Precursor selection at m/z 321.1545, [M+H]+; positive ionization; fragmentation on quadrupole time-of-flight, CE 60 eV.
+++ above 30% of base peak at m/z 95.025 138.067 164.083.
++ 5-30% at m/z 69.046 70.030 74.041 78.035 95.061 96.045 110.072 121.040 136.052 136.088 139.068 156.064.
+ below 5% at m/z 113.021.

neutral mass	320.1460
precursor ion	C13H20F3N4O2+
fragments	156.064 C5H9F3NO+, 138.067 C6H8N3O+, 121.040 C6H5N2O+, 113.021 C3H4F3O+, 70.030 C3H4NO+, 69.046 C3H5N2+
formula	C13H19F3N4O2
rdbe	5
groups	alcohol, tertiary amine, aniline nitrogen, piperazine, pyrimidine, trifluoromethyl
smiles	c1(N2CCN(CC(O)C(F)(F)F)CC2)nccc(OCC)n1
